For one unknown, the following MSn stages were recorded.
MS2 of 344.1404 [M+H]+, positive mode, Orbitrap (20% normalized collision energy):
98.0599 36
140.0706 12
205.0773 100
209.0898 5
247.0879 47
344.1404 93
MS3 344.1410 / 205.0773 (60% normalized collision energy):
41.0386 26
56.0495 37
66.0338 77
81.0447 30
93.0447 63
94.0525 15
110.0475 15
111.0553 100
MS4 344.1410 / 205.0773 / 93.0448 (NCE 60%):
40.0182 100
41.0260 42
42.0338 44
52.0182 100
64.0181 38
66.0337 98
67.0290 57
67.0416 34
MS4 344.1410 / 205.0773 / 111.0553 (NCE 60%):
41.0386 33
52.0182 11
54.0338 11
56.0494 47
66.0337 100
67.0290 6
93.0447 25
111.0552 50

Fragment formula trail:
C18H19FN3O3+, minus C7H9NO2 gives C11H10FN2O+, minus C6H5FO gives C5H5N2+
C18H19FN3O3+, minus C7H9NO2 gives C11H10FN2O+, minus C6H3F gives C5H7N2O+
Formula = C18H18FN3O3
Smiles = O=C(CC1CCCC(=O)N1)Nc1ccc(Oc2ccccc2F)nc1
